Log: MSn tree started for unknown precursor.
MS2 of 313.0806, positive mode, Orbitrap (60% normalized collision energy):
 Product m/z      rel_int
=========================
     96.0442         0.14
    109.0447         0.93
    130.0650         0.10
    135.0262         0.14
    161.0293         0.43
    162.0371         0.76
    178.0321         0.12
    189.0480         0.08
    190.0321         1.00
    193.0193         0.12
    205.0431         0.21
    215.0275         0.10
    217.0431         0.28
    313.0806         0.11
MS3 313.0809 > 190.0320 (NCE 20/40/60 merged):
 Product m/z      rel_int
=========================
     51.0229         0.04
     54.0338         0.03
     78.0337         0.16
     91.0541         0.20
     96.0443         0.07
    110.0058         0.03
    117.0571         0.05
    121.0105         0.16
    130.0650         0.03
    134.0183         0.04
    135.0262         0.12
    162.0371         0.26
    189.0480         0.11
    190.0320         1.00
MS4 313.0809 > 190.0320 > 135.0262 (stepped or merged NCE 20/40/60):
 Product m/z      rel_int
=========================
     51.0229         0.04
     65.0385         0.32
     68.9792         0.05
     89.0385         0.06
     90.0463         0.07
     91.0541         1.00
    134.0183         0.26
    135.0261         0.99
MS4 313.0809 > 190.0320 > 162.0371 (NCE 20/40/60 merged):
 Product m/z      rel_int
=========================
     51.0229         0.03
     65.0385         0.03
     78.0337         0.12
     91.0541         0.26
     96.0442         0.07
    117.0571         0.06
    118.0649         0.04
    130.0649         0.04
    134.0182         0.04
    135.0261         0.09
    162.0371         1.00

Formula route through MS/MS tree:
C17H14FN2OS+ -(C7H6FN)-> C10H8NOS+ -(C2HNO)-> C8H7S+
C17H14FN2OS+ -(C7H6FN)-> C10H8NOS+ -(CO)-> C9H8NS+
ADDUCT: [M+H]+
FORMULA: C17H13FN2OS
SMILES: O=C(NCc1ccc(F)cc1)c1ccc(-c2ccsc2)nc1
NAME: N-[(4-FLUOROPHENYL)METHYL]-6-(THIOPHEN-3-YL)PYRIDINE-3-CARBOXAMIDE
